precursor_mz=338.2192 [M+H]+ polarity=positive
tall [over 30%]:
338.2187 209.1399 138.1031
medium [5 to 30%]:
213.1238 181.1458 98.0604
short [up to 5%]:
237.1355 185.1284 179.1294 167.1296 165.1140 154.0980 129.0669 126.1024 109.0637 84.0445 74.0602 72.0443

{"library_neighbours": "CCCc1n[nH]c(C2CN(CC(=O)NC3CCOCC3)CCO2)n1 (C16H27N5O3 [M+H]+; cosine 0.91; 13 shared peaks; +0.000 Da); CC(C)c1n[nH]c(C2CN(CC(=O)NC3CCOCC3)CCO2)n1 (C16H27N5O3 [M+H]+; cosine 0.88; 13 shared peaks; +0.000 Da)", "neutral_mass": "337.2114", "candidate_formulas": "C16H27N5O3 (+1.6 ppm), C13H28FN5O4 (-1.8 ppm), C14H29F2N5S (+2.2 ppm), C14H24FN9 (-5.8 ppm); 16 CHNOPSFCl formulas within 10 ppm", "formula": "C16H27N5O3", "precursor_ion": "C16H28N5O3+", "groups": "amide, tertiary amine, morpholine", "smiles": "CCCc1n[nH]c(C2CN(CC(=O)NCC3CCOC3)CCO2)n1", "instrument": "Bruker timsTOF Pro 2", "collision_energy": "20/40/60 eV combined", "ccs": "183.8"}
